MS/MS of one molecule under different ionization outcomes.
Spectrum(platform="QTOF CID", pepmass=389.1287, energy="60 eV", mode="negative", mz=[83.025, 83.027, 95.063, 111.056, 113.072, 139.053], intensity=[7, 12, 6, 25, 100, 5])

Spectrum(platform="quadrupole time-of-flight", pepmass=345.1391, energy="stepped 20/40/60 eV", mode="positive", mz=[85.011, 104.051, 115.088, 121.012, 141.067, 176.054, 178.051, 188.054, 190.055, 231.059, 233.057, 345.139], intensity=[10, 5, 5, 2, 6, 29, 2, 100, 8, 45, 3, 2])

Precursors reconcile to 344.1305 from 389.1287 as [M+HCOO]-; 344.1318 from 345.1391 as [M+H]+.
Formula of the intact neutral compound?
C17H20N4O2S
What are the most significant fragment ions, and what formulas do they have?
from the [M+HCOO]- precursor, 139.053 C6H7N2O2-; 113.072 C5H9N2O-; 111.056 C5H7N2O-; 83.025 C3H3N2O-
Deduced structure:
Cc1nc(-c2ccccc2)sc1CNC(=O)NCC(=O)NC1CC1
Record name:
N-cyclopropyl-2-({[(4-methyl-2-phenyl-1,3-thiazol-5-yl)methyl]carbamoyl}amino)acetamide
